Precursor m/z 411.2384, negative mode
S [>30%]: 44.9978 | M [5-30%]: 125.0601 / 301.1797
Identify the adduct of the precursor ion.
[M+HCOO]-
Anyone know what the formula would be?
C21H34O5
Write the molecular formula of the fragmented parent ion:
C22H35O7-
What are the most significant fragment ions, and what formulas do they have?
301.1797 C19H25O3-
Identify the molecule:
Allotetrahydrocortisol
In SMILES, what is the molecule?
CC12CCC(O)CC1CCC1C2C(O)CC2(C)C1CCC2(O)C(=O)CO
Instrument:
Orbitrap ID-X
Collision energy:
NCE 60%
